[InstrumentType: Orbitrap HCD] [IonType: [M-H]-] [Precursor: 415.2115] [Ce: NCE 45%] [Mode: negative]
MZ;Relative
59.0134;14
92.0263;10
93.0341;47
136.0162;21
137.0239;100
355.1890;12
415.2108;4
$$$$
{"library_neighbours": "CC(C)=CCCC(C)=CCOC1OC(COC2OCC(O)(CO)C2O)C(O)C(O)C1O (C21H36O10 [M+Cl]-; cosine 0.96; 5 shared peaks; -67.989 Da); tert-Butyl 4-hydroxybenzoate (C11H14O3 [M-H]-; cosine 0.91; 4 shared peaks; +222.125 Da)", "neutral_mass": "416.2199", "candidate_formulas": "C11H33N10O3PS (-1.8 ppm), C17H37FN2O4S2 (+2.2 ppm), C24H32O6 (-2.7 ppm), C16H34ClFN4O5 (-3.4 ppm); 50 CHNOPSFCl formulas within 5 ppm", "formula": "C24H32O6", "fragments": "355.1890 C22H27O4-; 137.0239 C7H5O3-; 136.0162 C7H4O3-; 93.0341 C6H5O-; 59.0134 C2H3O2-", "np_class": "Terpenoids; Sesquiterpenoids; Daucane sesquiterpenoids", "smiles": "CC(=O)OC1CC(O)(C(C)C)C2C(OC(=O)c3ccc(O)cc3)CC(C)=CCC12C", "name": "8-Daucene-2,4,6-triol, O-(4-Hydroxybenzoyl), 2-Ac"}
